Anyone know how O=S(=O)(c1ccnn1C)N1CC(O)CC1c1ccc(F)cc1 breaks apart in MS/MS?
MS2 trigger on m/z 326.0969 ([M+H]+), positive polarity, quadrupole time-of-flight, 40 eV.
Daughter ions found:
81.0447/26
82.0528/33
83.0607/57
97.0399/18
115.0541/18
135.0610/28
145.0070/100
147.0228/41
147.0612/12
162.0722/35
204.0440/77
CCS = 166.1
